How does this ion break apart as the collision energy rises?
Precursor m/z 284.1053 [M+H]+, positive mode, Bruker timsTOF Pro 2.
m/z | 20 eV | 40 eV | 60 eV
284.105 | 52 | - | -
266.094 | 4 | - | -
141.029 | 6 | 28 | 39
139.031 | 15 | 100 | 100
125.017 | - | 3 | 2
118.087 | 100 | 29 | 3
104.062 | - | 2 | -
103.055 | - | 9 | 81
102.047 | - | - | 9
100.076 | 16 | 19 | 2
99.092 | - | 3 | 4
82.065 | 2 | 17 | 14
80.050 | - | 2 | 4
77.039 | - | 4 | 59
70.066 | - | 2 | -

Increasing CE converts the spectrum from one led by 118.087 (C5H12NO2+) to one led by 139.031 (C8H8Cl+).
Annotate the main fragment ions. 139.031 C8H8Cl+; 118.087 C5H12NO2+; 103.055 C8H7+; 100.076 C5H10NO+; 82.065 C5H8N+; 77.039 C6H5+. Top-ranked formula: C14H18ClNO3. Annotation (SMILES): Cc1cccc(CC(=O)N2CC(O)CC2CO)c1Cl.
